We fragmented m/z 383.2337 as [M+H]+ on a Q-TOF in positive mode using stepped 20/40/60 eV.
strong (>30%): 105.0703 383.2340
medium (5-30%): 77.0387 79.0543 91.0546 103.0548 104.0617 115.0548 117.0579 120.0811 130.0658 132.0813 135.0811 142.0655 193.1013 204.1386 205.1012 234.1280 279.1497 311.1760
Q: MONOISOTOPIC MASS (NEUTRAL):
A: 382.2256
Q: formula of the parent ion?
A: C23H31N2O3+
Q: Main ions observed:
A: 279.1497 C18H19N2O+, 132.0813 C9H10N+, 105.0703 C8H9+
Q: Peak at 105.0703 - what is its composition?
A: C8H9+
Q: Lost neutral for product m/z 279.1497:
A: C5H12O2
Q: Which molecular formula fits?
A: C23H30N2O3
Q: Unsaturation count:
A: 10
Q: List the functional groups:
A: amide; methoxy; tertiary amine; benzene ring; morpholine
Q: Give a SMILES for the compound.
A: COCc1cccc(CNC(=O)CN2CC(c3ccccc3)OCC2(C)C)c1
